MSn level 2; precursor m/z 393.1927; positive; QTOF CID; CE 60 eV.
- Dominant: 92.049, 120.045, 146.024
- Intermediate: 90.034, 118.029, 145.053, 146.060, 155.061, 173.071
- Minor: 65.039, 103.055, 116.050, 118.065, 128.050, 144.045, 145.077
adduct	[M+H]+
candidate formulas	C22H24N4O3 (+1.5 ppm), C17H30F2N4S2 (-6.6 ppm), C19H25F5N2O (-8.4 ppm); 92 CHNOPSFCl formulas within 10 ppm
formula	C22H24N4O3
precursor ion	C22H25N4O3+
groups	amide, benzene ring
smiles	CCN(CC)C(=O)c1ccc(NC(=O)Cc2nn(C)c(=O)c3ccccc23)cc1
